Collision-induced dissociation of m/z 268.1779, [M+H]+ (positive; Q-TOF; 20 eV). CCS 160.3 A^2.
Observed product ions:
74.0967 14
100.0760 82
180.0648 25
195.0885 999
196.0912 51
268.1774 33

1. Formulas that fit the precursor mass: C10H26N3O3P (-2.1 ppm), C12H21N5O2 (+4.1 ppm), C9H25N5O2S (-8.5 ppm); 8 CHNOPSFCl formulas within 10 ppm
2. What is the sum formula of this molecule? C12H21N5O2
3. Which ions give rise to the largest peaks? 195.0885 C8H11N4O2+, 100.0760 C5H10NO+
4. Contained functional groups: methoxy; urea; pyrimidine
5. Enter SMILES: C(C)N(CC)C(=O)Nc1c(OC)ncnc1N(C)C
